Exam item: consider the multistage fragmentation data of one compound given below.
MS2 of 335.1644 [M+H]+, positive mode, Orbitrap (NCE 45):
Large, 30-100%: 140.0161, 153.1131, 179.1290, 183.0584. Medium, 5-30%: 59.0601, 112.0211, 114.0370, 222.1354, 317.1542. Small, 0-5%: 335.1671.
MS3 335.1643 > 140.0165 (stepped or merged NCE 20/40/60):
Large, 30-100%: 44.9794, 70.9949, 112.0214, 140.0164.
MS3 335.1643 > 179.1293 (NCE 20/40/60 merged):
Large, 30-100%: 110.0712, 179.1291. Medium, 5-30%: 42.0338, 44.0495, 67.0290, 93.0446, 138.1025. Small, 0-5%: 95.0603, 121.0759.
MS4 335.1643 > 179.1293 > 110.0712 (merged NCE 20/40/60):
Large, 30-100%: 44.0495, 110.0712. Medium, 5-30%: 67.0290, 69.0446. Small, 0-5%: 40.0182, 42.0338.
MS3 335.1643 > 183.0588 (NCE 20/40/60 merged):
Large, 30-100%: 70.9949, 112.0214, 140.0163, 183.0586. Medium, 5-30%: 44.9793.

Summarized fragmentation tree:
C15H23N6OS+ -(C9H17N5)-> C6H6NOS+
C15H23N6OS+ -(C6H8N2OS)-> C9H15N4+ -(C4H7N)-> C5H8N3+
C15H23N6OS+ -(C7H12N4)-> C8H11N2OS+
{"formula": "C15H22N6OS", "smiles": "CCNc1cc(NCCNC(=O)c2sc(C)nc2C)nc(C)n1"}
